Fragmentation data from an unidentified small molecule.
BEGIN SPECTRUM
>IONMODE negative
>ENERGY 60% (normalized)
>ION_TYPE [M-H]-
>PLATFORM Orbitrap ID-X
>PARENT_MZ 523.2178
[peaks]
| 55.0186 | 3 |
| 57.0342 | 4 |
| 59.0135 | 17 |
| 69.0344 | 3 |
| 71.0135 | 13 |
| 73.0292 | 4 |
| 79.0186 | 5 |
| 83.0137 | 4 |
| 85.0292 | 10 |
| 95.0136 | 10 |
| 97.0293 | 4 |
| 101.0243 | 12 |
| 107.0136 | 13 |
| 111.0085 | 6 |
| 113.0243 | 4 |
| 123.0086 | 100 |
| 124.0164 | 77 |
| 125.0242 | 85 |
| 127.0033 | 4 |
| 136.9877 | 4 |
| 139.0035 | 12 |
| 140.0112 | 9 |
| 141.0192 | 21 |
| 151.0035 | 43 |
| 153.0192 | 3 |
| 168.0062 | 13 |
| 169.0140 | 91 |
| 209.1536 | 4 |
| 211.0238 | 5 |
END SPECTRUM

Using [M-H]-, the arithmetic 523.2178 + 1.0073 gives 524.2251 Da for M.
Of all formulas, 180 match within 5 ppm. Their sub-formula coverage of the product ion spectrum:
C21H37ClN4O9 +0.3 ppm, 100%
C20H37N4O10P +0.7 ppm, 100%
C21H41N4O5PS2 -1.0 ppm, 100%
C26H36O11 -1.3 ppm, 99%
Tie-break: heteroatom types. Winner C26H36O11 (-1.3 ppm, RDBE 9); runner-up C21H37ClN4O9 needs more element kinds.
Major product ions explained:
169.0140 C7H5O5-, loss of C19H30O6; gallate
151.0035 C7H3O4-, loss of C19H32O7
125.0242 C6H5O3-, loss of C20H30O8
124.0164 C6H4O3-, loss of C20H31O8
123.0086 C6H3O3-, loss of C20H32O8
Substructure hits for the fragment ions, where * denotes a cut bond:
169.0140 *OC(=O)c1cc(O)c(O)c(O)c1
151.0035 *C(=O)c1cc(O)c(O)c(O)c1
125.0242 *c1cc(O)c(O)c(O)c1
124.0164 *c1cc(O)c(O)c(O)c1
Assigned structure CC1=CC(=O)CC(C)(C)C1CCC(C)OC1OC(COC(=O)c2cc(O)c(O)c(O)c2)C(O)C(O)C1O; molecular formula C26H36O11.
Superclass/class: Lipids and lipid-like molecules > Fatty Acyls > Fatty acyl glycosides
